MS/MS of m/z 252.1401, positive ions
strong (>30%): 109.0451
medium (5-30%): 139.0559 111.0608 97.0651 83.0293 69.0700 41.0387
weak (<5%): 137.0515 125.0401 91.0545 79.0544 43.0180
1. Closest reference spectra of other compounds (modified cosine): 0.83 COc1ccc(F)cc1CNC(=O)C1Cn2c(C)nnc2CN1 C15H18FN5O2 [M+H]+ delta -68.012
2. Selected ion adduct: [M+H]+
3. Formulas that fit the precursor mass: C7H18FN7S (-0.1 ppm), C11H19F2NO3 (-1.9 ppm), C14H18FNO2 (+2.7 ppm)
4. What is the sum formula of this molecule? C14H18FNO2
5. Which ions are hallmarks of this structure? 109.0451 = fluorobenzyl; 91.0545 = benzyl/tropylium
6. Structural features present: amide, methoxy, benzene ring, aryl fluoride
7. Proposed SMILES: COc1ccc(F)cc1CNC(=O)C1CC1(C)C
8. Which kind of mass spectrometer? Orbitrap ID-X
9. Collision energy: 60% (normalized)
